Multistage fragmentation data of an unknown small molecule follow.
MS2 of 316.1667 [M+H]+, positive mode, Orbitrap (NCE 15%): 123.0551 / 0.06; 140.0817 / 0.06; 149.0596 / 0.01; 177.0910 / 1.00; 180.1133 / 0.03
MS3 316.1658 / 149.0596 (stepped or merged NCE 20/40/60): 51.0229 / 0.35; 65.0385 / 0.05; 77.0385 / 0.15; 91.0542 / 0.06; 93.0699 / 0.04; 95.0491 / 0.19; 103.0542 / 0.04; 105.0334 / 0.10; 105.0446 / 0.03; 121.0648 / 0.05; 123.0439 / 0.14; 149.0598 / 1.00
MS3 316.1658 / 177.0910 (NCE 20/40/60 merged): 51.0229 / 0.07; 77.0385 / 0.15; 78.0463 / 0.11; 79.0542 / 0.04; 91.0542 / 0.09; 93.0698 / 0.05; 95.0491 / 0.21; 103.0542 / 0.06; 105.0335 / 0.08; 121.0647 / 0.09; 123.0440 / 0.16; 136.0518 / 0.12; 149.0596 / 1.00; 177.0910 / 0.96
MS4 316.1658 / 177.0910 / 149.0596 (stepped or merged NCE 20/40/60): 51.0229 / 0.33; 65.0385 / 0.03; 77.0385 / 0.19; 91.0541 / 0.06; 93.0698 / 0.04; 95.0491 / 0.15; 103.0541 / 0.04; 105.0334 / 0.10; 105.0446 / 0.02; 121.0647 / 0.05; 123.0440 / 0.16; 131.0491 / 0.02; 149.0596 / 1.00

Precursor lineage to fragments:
C17H22N3O3+, minus C8H13N3O gives C9H9O2+
C17H22N3O3+, minus C6H9N3O gives C11H13O2+, minus C2H4 gives C9H9O2+
Identify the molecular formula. C17H21N3O3
Candidate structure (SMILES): O1CCOc2ccc(C(CC)NC(=O)c3cnn(C)c3C)cc21
